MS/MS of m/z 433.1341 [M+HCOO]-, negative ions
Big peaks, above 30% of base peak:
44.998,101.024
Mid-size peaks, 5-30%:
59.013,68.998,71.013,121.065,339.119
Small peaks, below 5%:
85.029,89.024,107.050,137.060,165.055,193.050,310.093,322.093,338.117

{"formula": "C17H24O10", "rdbe": "6", "class": "Terpene glycosides", "np_class": "Terpenoids; Monoterpenoids; Iridoids monoterpenoids", "smiles": "COC(=O)C1=COC(OC2OC(CO)C(O)C(O)C2O)C2C(C)CC(=O)C12", "name": "Verbenalin", "reported_from": "Verbena officinalis, Verbena hastata and 11 more", "instrument": "Orbitrap ID-X", "collision_energy": "NCE 60"}
